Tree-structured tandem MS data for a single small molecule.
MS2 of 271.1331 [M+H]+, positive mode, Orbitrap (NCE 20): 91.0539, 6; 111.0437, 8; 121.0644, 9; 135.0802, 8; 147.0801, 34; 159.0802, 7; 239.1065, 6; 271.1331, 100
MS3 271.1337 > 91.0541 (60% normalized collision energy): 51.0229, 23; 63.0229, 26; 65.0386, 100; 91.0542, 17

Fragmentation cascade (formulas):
C17H19O3+ -(C10H12O3)-> C7H7+
- Neutral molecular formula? C17H18O3
- Enter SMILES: c1(OC)cc(C=Cc2ccc(OC)cc2)cc(OC)c1
- Isolated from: Virola elongata, Streptomyces avermitilis
